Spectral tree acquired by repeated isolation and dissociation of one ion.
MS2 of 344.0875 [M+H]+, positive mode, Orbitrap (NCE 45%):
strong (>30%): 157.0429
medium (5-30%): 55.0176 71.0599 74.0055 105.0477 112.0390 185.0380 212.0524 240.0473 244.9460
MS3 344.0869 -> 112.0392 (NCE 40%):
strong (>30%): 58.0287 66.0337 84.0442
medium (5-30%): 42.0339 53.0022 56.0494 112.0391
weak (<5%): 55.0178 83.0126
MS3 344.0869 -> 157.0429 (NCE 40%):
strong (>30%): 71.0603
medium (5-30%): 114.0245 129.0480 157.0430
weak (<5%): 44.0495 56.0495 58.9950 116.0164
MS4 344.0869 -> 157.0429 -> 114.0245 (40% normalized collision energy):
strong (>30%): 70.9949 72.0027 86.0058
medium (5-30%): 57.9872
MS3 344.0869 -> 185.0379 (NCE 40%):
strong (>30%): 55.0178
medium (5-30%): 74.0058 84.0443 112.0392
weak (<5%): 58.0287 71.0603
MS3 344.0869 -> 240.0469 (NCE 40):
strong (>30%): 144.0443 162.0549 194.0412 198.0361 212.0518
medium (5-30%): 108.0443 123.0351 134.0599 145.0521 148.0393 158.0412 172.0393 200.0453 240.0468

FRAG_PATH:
C14H16F2N3O3S+ -(C9H10F2N2OS)-> C5H6NO2+
C14H16F2N3O3S+ -(C8H7F2NO2)-> C6H9N2OS+ -(C2H3O)-> C4H6N2S+
C14H16F2N3O3S+ -(C7H7F2NO)-> C7H9N2O2S+
C14H16F2N3O3S+ -(C3H8N2S)-> C11H8F2NO3+
MolecularFormula: C14H15F2N3O3S. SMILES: CN=C1SC(CC(=O)Nc2ccc(OC(F)F)cc2)C(=O)N1C.
